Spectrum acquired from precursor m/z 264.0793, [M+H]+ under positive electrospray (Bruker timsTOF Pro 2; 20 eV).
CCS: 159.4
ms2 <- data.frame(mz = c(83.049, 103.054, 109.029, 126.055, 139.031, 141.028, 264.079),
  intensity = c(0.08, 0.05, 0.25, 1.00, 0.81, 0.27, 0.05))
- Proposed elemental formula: C14H14ClNO2
- Major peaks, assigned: 139.031 C8H8Cl+; 126.055 C6H8NO2+; 109.029 C6H5O2+; 103.054 C8H7+; 83.049 C5H7O+
- Annotated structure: c1(Cl)cccc(C(C)NC(=O)c2ccoc2C)c1
